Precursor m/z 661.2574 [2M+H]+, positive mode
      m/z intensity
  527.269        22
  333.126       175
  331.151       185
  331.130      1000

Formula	C17H19ClN4O
Instrument	Bruker timsTOF Pro 2
Collision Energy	40 eV
Ccs	266.7
